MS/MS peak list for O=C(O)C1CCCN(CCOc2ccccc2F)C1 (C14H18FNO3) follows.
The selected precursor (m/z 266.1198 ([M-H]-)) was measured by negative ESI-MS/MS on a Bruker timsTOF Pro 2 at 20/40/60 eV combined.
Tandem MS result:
- TALL [over 30%]: 111.026
- MEDIUM [5 to 30%]: 154.087, 266.120
- SHORT [up to 5%]: 91.019
CCS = 161.7
